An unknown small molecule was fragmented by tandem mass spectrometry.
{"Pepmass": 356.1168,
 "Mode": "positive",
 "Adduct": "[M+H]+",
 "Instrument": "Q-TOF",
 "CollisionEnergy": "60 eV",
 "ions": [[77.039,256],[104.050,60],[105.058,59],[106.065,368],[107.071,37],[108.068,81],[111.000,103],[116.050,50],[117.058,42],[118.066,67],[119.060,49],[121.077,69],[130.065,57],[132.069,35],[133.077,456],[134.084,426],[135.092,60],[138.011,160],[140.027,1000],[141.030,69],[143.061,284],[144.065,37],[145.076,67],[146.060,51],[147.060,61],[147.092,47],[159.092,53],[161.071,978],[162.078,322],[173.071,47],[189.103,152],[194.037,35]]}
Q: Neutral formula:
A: C19H18ClN3O2
Q: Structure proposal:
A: O=C1CCc2ccc(NC3CCN(c4ccccc4Cl)C3=O)cc2N1
Q: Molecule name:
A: 7-{[1-(2-chlorophenyl)-2-oxopyrrolidin-3-yl]amino}-1,2,3,4-tetrahydroquinolin-2-one
